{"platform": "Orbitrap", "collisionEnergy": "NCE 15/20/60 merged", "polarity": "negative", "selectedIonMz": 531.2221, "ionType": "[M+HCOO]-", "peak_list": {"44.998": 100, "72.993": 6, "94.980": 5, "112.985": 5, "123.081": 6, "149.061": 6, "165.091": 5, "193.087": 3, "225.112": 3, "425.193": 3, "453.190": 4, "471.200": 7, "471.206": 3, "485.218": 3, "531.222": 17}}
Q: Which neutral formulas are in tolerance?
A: C23H33ClF6N2 (+0.5 ppm), C27H34O8 (-3.0 ppm), C14H32F5N8O3P (-3.3 ppm), C19H34F4N6S2 (+3.4 ppm); 117 CHNOPSFCl formulas within 5 ppm
Q: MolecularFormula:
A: C27H34O8
Q: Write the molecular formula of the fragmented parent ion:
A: C28H35O10-
Q: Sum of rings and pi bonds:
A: 11
Q: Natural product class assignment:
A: Terpenoids; Triterpenoids
Q: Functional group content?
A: ester, lactone, ketone, alcohol, methoxy, furan
Q: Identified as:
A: Methyl 6-hydroxyangolensate
Q: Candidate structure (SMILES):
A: C=C1C2CCC3(C)C(c4ccoc4)OC(=O)CC13OC1CC(=O)C(C)(C)C(C(O)C(=O)OC)C12C
Q: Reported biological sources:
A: Khaya senegalensis, Swietenia mahagoni, Khaya ivorensis, Khaya anthotheca
